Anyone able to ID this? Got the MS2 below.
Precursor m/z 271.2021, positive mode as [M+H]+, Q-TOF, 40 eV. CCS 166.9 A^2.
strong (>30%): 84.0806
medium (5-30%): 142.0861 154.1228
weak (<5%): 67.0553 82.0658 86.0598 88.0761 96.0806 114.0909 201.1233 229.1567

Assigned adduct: [M+H]+. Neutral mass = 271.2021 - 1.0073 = 270.1948 Da.
Only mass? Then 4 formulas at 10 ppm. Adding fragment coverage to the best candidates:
C14H26N2O3 +1.8 ppm, 100%
C12H23FN6 -7.4 ppm, 94%
C7H23FN8O2 +7.5 ppm, 19%
Peak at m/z 142.0861: consistent with C7H12NO2+ from C14H26N2O3, impossible for C12H23FN6.
Scoring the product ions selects C14H26N2O3 (mass error +1.8 ppm, RDBE 3).
Peak-by-peak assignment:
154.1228 C9H16NO+, loss of C5H11NO2
142.0861 C7H12NO2+, loss of C7H15NO
86.0598 C4H8NO+, loss of C10H19NO2
84.0806 C5H10N+, loss of C9H17NO3
Taken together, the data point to CC(C)OCC(=O)N1CCC(N2CCOCC2)C1C (C14H26N2O3).
Stereochemistry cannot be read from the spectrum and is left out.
